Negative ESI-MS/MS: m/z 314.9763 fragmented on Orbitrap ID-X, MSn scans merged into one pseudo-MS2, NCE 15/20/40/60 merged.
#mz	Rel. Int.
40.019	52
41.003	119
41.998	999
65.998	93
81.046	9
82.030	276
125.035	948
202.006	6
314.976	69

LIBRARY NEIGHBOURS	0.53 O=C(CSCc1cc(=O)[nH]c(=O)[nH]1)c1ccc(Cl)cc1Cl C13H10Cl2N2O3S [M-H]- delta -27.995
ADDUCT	[M-H]-
CANDIDATE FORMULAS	C10H3ClF6N2O (-0.7 ppm), C13H7F3O2S2 (-1.2 ppm), C12H10Cl2N2O2S (-1.4 ppm), C6H4F4N6OS2 (+3.7 ppm), C7H4ClF3N4O5 (+4.3 ppm); 44 CHNOPSFCl formulas within 5 ppm
FORMULA	C12H10Cl2N2O2S
GROUPS	thioether, benzene ring, pyrimidine, aryl chloride
SMILES	O=c1cc(CSCc2c(Cl)cccc2Cl)[nH]c(=O)[nH]1
NAME	6-{[(2,6-dichlorobenzyl)sulfanyl]methyl}-2,4(1H,3H)-pyrimidinedione
